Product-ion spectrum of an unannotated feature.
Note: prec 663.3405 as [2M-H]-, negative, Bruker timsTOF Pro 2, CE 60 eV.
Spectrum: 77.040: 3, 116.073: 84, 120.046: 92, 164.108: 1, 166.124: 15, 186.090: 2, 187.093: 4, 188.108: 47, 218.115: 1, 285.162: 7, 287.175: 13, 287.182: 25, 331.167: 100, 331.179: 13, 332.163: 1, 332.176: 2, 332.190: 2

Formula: C18H24N2O4
Smiles: CC(C)C(NC(=O)C1CCN(C(=O)c2ccccc2)CC1)C(=O)O
